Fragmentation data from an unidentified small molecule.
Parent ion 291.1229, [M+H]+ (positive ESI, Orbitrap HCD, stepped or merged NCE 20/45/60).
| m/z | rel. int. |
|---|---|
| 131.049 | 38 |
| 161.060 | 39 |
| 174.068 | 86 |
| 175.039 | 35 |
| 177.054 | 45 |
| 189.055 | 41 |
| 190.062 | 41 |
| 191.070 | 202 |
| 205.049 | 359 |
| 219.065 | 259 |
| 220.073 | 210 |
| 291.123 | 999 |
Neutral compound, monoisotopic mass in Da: 290.1154
Determine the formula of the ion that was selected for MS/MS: C16H19O5+
Which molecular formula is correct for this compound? C16H18O5
State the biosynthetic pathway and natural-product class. Shikimates and Phenylpropanoids / Coumarins / Simple coumarins
Report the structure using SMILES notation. O=c1ccc2c(OC)c(CC(O)C(=C)C)c(OC)cc2o1
Compound: (-)-Toddanol
Literature-reported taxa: Toddalia asiatica
